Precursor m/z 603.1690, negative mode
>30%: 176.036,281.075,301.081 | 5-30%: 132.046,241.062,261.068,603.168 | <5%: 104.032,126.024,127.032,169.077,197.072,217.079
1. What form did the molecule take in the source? [2M-H]-
2. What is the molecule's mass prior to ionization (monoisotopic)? 302.0878
3. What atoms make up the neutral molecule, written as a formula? C13H13F3N2O3
4. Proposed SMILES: O=C(NCc1cccc(C(=O)O)c1)NC1CC1C(F)(F)F
5. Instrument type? Bruker timsTOF Pro 2
6. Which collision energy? 20/40/60 eV combined
7. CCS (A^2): 234.3
